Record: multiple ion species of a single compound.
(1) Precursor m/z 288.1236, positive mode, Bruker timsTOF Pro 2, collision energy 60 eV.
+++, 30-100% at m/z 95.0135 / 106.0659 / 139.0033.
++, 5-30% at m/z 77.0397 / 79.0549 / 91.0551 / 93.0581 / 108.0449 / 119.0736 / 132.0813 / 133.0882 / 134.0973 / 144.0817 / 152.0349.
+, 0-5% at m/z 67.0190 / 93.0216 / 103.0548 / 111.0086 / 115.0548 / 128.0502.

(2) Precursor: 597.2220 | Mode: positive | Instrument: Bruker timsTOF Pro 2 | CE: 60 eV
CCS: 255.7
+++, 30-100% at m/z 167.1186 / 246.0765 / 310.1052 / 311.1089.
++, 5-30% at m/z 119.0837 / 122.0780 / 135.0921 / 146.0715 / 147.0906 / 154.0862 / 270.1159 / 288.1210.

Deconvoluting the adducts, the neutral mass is 287.1163 from 288.1236 as [M+H]+; 287.1164 from 597.2220 as [2M+Na]+.
FORMULA	C16H17NO4
FRAGMENTS	from the [2M+Na]+ precursor, 310.1052 C16H17NNaO4+; 246.0765 C13H12NO4+; 146.0715 C10H10O+
SMILES	CC(C)c1ccc(N(C)C(=O)c2ccc(C(=O)O)o2)cc1
